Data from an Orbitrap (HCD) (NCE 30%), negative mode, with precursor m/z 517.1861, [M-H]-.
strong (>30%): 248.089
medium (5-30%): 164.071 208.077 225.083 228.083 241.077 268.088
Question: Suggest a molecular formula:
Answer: C26H26F4N4O3
Question: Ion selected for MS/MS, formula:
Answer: C26H25F4N4O3-
Question: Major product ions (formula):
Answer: 225.083 C14H10FN2-, 164.071 C9H10NO2-
Question: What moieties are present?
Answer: amide; lactam; benzene ring; trifluoromethyl; aryl fluoride
Question: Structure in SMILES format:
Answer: NC(=O)C(CC1CC1)C(CCC(F)(F)F)C(=O)NC1N=C(c2ccccc2)c2cccc(F)c2NC1=O
